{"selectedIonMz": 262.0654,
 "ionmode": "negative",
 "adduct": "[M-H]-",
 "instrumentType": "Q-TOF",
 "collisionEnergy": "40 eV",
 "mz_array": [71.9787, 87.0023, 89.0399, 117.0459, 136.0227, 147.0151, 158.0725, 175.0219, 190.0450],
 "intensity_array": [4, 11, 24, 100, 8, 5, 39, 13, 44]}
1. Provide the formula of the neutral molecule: C12H13N3O2S
2. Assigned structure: CN(CCC(=O)O)c1nnc(-c2ccccc2)s1
